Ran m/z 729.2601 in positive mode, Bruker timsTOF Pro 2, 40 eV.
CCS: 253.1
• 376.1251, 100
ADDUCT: [2M+Na]+
FORMULA: C17H18F3N3O2
RDBE: 9
